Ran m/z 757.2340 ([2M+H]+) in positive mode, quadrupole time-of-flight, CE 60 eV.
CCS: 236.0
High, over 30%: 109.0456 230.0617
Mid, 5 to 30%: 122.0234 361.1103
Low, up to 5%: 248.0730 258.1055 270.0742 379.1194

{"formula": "C20H15FN4O3", "precursor_ion": "C40H31F2N8O6+", "fragments": "230.0617 C13H9FNO2+, 122.0234 C6H4NO2+", "smiles": "O=C(Nc1ccc2[nH]c(=O)[nH]c2c1)c1cccnc1OCc1ccccc1F", "name": "2-[(2-fluorophenyl)methoxy]-N-(2-oxo-2,3-dihydro-1H-1,3-benzodiazol-5-yl)pyridine-3-carboxamide"}
